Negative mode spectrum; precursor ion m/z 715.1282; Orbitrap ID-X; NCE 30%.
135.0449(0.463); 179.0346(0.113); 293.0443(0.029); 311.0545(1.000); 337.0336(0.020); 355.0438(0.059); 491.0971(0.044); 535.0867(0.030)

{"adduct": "[M-H]-", "neutral_mass": "716.1377", "formula": "C36H28O16", "class": "Phenylpropanoids and polyketides / 2-arylbenzofuran flavonoids", "np_class": "Shikimates and Phenylpropanoids > Lignans > Neolignans", "name": "Schizotenuin A", "smiles": "O=C(C=Cc1cc(O)c2oc(-c3ccc(O)c(O)c3)c(C(=O)OC(Cc3ccc(O)c(O)c3)C(=O)O)c2c1)OC(Cc1ccc(O)c(O)c1)C(=O)O"}
